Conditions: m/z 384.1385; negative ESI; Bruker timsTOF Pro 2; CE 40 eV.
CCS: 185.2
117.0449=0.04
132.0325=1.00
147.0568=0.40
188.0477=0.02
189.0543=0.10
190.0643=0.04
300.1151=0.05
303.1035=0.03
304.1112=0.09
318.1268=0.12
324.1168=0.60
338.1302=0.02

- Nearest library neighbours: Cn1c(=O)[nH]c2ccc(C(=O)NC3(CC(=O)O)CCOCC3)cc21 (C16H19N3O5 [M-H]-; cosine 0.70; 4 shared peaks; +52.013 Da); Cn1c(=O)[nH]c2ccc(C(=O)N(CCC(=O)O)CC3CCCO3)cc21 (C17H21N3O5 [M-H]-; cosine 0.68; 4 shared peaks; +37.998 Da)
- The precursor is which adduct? [M+HCOO]-
- Composition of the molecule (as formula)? C16H19F2N3O3
- Precursor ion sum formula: C17H20F2N3O5-
- Which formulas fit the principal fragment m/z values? 324.1168 C15H16F2N3O3-; 147.0568 C8H7N2O-; 132.0325 C7H4N2O-
- SMILES: COc1cccn2ncc(C(=O)NCC3(O)CCC(F)(F)CC3)c12
